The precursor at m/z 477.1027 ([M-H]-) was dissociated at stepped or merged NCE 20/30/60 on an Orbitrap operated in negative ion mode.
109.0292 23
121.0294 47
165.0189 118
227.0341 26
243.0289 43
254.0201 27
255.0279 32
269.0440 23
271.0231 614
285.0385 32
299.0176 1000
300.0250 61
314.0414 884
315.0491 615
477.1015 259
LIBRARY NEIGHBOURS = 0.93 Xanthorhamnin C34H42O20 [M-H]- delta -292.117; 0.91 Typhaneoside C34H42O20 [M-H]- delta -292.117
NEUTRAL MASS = 478.1111
CANDIDATE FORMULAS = C27H16ClFN6 (-1.9 ppm), C22H22O12 (-2.4 ppm), C18H24ClF5N2O3S (-3.5 ppm); 223 CHNOPSFCl formulas within 5 ppm
FORMULA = C22H22O12
PRECURSOR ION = C22H21O12-
CLASS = Flavonoids / Flavonoid glycosides
NAME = Rhamnetin 3-O-
SMILES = COc1cc(O)c2c(=O)c(OC3OC(CO)C(O)C(O)C3O)c(-c3ccc(O)c(O)c3)oc2c1
REPORTED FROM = Oxytropis strobilacea, Oxytropis racemosa
